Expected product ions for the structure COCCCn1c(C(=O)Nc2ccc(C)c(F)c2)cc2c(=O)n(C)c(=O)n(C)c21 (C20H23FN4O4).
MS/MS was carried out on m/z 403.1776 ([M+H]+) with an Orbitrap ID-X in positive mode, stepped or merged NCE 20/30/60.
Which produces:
strong (>30%): 252.1342 [C12H18N3O3+] 403.1770 [C20H24FN4O4+]
medium (5-30%): 45.0335 [C2H5O+] 134.0710 [C7H8N3+] 135.0915 195.1127 224.0666
